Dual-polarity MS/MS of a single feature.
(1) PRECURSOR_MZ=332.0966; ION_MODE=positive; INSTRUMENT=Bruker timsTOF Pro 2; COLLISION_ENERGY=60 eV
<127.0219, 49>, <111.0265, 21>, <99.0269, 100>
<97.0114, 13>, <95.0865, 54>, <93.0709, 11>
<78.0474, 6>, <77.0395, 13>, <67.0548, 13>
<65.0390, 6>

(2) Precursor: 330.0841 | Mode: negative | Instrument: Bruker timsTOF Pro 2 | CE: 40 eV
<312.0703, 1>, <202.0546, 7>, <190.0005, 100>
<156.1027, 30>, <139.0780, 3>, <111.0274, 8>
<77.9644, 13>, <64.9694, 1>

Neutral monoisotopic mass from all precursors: 331.0893 from 332.0966 as [M+H]+, 331.0914 from 330.0841 as [M-H]-.
1. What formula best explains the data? C14H21NO4S2
2. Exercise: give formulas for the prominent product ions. from the [M+H]+ precursor, 111.0265 C6H7S+; 99.0269 C5H7S+; 97.0114 C5H5S+; 95.0865 C7H11+; 77.0395 C6H5+
3. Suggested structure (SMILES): Cc1cc(S(=O)(=O)NCC2CCC(C(=O)O)CC2)sc1C
4. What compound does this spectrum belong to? (1r,4r)-4-[(4,5-dimethylthiophene-2-sulfonamido)methyl]cyclohexane-1-carboxylic acid
